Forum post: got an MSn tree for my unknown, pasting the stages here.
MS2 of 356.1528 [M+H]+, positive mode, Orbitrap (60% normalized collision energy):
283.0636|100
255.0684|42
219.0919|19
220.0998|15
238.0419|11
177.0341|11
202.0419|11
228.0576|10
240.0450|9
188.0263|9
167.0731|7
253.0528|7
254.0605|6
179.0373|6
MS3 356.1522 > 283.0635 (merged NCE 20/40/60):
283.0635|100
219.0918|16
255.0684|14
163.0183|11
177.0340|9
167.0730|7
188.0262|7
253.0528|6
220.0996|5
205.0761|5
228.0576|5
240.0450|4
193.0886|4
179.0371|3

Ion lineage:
C20H23ClN3O+ -(C4H11N)-> C16H12ClN2O+
FORMULA	C20H22ClN3O
SMILES	CCN(CC)Cc1cc(Nc2ccnc3cc(Cl)ccc23)ccc1O
NAME	amodiaquine
